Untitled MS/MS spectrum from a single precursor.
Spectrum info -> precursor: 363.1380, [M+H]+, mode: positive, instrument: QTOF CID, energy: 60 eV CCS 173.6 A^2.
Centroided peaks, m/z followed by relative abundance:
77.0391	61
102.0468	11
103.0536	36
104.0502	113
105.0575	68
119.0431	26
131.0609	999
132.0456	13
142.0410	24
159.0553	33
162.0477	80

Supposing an [M+H]+ ion, M works out to 363.1380 - 1.0073 = 362.1307 Da.
Taking C16H16F2N6O2 from the 105 candidates at 10 ppm (+1.2 ppm error, RDBE 11).
Fragment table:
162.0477 C5H6F2N3O+, loss of C11H11N3O
159.0553 C9H7N2O+, loss of C7H10F2N4O
131.0609 C8H7N2+, loss of C8H10F2N4O2
77.0391 C6H5+, loss of C10H12F2N6O2; phenyl
All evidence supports C16H16F2N6O2 with the connectivity c1(=O)n(CC(F)F)nc2n1CCN(C(=O)Cc1ccc3[nH]ncc3c1)C2.
